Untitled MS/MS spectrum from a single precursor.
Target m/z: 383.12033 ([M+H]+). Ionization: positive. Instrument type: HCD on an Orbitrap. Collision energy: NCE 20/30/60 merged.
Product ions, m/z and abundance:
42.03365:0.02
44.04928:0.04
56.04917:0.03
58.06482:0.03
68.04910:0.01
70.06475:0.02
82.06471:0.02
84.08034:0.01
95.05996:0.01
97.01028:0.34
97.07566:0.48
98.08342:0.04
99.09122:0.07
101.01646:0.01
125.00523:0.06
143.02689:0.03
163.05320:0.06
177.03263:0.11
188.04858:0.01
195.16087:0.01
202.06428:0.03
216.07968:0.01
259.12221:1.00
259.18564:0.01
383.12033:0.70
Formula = C16H22N4O3S2
Groups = amide; sulfonamide; thiophene; imidazole
Smiles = Cc1nc(S(=O)(=O)N2CCCN(C(=O)Cc3cccs3)CC2)cn1C
